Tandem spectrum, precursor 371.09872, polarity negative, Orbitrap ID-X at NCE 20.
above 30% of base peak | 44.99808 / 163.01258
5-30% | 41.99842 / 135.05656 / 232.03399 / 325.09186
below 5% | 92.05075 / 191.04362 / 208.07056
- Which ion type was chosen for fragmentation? [M+HCOO]-
- Chemical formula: C14H13F3N4O2
- Resolved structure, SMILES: c1ccccc1NC(=O)NCCn1nc(C(F)(F)F)ccc1=O
